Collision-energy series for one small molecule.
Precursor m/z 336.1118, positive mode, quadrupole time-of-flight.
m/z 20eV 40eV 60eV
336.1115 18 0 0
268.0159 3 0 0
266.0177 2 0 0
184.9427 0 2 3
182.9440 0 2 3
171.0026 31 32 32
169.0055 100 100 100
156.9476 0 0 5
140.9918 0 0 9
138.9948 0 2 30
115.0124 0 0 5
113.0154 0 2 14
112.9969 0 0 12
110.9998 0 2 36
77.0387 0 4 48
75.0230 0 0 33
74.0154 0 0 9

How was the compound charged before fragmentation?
[M+H]+
List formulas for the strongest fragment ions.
169.0055 C8H6ClO2+, 138.9948 C7H4ClO+, 113.0154 C6H6Cl+, 110.9998 C6H4Cl+, 77.0387 C6H5+, 75.0230 C6H3+
Formula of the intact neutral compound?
C16H18ClN3O3
Can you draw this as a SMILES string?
Cc1noc(C2CCCN(Cc3cc(Cl)c4c(c3)OCO4)C2)n1
Chemical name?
1-[(7-chloro-1,3-dioxaindan-5-yl)methyl]-3-(3-methyl-1,2,4-oxadiazol-5-yl)piperidine
